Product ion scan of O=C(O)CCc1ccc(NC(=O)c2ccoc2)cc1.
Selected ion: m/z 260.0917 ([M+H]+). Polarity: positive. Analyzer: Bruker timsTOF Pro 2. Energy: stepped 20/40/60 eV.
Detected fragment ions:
Intense [30-100%]: 95.0129 [C5H3O2+], 200.0712 [C12H10NO2+]. Moderate [5-30%]: 107.0495, 242.0811 [C14H12NO3+]. Faint [0-5%]: 118.0654 [C8H8N+], 214.0868 [C13H12NO2+], 260.0917 [C14H14NO4+].
CCS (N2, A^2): 160.0
